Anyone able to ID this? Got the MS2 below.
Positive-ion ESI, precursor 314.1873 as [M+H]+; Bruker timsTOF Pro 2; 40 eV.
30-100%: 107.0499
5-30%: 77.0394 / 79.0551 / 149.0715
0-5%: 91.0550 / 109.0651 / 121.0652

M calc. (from [M+H]+): 314.1873 - 1.0073 = 313.1800 Da
At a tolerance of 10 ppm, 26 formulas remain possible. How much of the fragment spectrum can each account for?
C15H24FN3O3 -0.5 ppm, 100%
C11H23N9S +1.0 ppm, 100%
C18H23N3O2 +3.2 ppm, 100%
C13H24ClN7 +5.9 ppm, 100%
No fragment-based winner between C18H23N3O2 and C11H23N9S; C18H23N3O2 is assigned (+3.2 ppm, RDBE 9).
Here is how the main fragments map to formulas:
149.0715 C8H9N2O+, loss of C10H15NO
107.0499 C7H7O+, loss of C11H17N3O
91.0550 C7H7+, loss of C11H17N3O2; benzyl/tropylium
79.0551 C6H7+, loss of C12H17N3O2
77.0394 C6H5+, loss of C12H19N3O2; phenyl
Everything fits 5-cyclopropyl-1-methyl-N-{[2-(propan-2-yloxy)phenyl]methyl}-1H-pyrazole-3-carboxamide, C18H23N3O2, SMILES CC(C)Oc1ccccc1CNC(=O)c1cc(C2CC2)n(C)n1.
